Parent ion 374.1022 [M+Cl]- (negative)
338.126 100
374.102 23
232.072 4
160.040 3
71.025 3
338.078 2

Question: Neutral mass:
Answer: 339.1331
Question: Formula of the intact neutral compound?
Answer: C17H17N5O3
Question: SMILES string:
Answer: Cn1cccc1-c1noc(CNC(=O)CNC(=O)c2ccccc2)n1
Question: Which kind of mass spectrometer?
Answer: Orbitrap ID-X
Question: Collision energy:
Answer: NCE 15%
